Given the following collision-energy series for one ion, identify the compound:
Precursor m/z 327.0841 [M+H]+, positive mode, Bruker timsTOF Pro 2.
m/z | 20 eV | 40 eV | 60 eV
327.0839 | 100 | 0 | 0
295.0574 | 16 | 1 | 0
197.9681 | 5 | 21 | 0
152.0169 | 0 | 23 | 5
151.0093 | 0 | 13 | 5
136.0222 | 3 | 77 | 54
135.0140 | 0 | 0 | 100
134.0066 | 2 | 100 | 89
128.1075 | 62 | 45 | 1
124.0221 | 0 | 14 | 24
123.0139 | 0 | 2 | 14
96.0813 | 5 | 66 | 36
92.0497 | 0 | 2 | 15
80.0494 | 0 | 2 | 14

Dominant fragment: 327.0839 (C14H19N2O3S2+) at low energy, 135.0140 (C7H5NS+) at high energy.
Q: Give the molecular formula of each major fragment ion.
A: 295.0574 C13H15N2O2S2+, 197.9681 C7H4NO2S2+, 136.0222 C7H6NS+, 135.0140 C7H5NS+, 134.0066 C7H4NS+, 128.1075 C7H14NO+, 124.0221 C6H6NS+, 123.0139 C6H5NS+
Q: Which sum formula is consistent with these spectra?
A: C14H18N2O3S2
Q: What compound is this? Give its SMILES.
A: COCC1CCCN(S(=O)(=O)c2cnc3ccsc3c2)C1
